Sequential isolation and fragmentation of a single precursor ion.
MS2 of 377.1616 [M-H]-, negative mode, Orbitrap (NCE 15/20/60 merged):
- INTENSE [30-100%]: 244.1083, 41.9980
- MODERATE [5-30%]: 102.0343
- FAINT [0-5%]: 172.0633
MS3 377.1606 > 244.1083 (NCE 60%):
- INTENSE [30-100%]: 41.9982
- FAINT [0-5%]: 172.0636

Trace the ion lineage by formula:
C21H21N4O3- -(C8H7NO)-> C13H14N3O2-
- Which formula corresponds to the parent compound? C21H22N4O3
- Identified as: Finerenone
- Output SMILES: CCOc1ncc(C)c2c1C(c1ccc(C#N)cc1OC)C(C(N)=O)=C(C)N2
